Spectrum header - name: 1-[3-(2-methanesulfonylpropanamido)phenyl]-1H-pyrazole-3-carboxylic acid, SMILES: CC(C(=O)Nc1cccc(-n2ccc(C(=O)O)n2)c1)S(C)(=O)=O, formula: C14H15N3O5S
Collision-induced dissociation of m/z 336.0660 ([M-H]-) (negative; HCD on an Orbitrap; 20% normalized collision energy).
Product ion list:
- Large: 184.0509 [C10H6N3O-]
- Medium: 336.0655 [C14H14N3O5S-] 107.0167 [C3H7O2S-] 292.0757 [C13H14N3O3S-] 228.0408 [C11H6N3O3-]
- Small: 78.9854 [CH3O2S-] 251.0489
